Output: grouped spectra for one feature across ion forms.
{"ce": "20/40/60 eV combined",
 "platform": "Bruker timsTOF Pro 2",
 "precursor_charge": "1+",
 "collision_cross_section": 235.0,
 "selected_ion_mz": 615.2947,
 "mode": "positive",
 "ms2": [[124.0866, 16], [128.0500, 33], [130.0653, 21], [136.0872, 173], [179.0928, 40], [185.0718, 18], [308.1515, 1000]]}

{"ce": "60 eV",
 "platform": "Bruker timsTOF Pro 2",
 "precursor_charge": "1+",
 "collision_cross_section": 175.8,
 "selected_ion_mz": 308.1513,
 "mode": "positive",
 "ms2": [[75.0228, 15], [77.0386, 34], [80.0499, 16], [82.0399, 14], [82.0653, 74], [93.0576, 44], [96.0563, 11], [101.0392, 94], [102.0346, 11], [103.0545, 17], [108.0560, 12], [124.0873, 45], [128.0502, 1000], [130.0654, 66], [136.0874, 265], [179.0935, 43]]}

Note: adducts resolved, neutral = 307.1437 from 615.2947 as [2M+H]+; 307.1440 from 308.1513 as [M+H]+.
Suggest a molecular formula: C17H17N5O. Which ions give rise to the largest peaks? from the [M+H]+ precursor, 179.0935 C8H11N4O+; 136.0874 C7H10N3+; 130.0654 C9H8N+; 128.0502 C9H6N+; 124.0873 C6H10N3+. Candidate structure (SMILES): O=C(NCc1nnc2n1CCCC2)c1nccc2ccccc12.
